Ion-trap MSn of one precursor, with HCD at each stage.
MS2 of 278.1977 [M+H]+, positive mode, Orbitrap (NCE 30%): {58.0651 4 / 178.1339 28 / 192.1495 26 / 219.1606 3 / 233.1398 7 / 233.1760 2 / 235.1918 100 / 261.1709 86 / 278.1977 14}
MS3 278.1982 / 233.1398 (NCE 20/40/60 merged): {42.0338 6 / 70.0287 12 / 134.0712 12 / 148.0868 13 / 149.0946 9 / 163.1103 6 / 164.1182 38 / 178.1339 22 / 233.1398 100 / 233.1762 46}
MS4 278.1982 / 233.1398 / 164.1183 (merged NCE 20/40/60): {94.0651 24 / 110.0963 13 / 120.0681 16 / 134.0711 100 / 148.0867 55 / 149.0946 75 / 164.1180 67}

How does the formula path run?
C14H24N5O+, minus C2H7N gives C12H17N4O+, minus C3H3NO gives C9H14N3+
Question: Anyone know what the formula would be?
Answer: C14H23N5O
Question: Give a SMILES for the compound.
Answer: CC(C)(C)c1ccnc(N2CCCN(C(N)=O)CC2)n1
Question: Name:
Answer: 4-(4-tert-butylpyrimidin-2-yl)-1,4-diazepane-1-carboxamide
